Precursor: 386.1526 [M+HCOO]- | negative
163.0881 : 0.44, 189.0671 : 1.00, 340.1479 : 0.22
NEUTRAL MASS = 341.1540
FORMULA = C19H20FN3O2
PRECURSOR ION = C20H21FN3O4-
NEUTRAL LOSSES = CH2O2 (formic acid from the adduct) to 340.1479
SMILES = O=C(CNC(=O)NC1CC1c1cccc(F)c1)NCc1ccccc1
INSTRUMENT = Bruker timsTOF Pro 2
COLLISION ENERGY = 20 eV
CCS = 193.3
